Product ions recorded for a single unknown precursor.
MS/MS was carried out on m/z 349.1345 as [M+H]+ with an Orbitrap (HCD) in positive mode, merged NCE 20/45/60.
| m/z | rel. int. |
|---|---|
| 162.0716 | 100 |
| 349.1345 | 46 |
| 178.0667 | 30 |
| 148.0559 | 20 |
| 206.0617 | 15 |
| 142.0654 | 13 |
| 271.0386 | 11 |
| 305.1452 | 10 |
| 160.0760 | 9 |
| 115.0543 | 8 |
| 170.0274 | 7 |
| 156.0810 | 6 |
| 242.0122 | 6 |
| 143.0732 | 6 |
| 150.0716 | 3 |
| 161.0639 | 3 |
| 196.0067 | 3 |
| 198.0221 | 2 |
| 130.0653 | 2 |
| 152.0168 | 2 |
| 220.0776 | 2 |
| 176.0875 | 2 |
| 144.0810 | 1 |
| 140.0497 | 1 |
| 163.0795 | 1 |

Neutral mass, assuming [M+H]+: 349.1345 - 1.0073 = 348.1272 Da.
formula_candidates=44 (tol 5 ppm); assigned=C21H17FN2O2; error=-0.5 ppm; rdbe=14
Working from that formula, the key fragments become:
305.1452 C20H18FN2+, loss of carbon dioxide (CO2)
206.0617 C11H9FNO2+, loss of C10H9N
178.0667 C10H9FNO+, loss of C11H9NO
162.0716 C10H9FN+, loss of C11H9NO2
160.0760 C10H10NO+, loss of C11H8FNO
148.0559 C9H7FN+, loss of C12H11NO2
142.0654 C10H8N+, loss of C11H10FNO2
Annotation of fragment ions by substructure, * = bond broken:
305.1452 *Cn1c(C)c(Cc2ccc3ccccc3n2)c2cc(F)ccc21
206.0617 *c1c(C)n(CC(=O)O)c2ccc(F)cc12
148.0559 *c1c(C)n(*)c2ccc(F)cc12
142.0654 *Cc1ccc2ccccc2n1
Name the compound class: Organoheterocyclic compounds > Indoles and derivatives > Indolyl carboxylic acids and derivatives
Result: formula C21H17FN2O2, SMILES Cc1c(Cc2ccc3ccccc3n2)c2cc(F)ccc2n1CC(=O)O
